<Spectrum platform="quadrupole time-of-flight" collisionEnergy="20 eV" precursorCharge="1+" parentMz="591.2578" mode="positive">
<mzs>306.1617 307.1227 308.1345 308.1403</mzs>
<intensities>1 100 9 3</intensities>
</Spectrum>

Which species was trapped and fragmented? [2M+Na]+. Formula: C14H18F2N2O2.
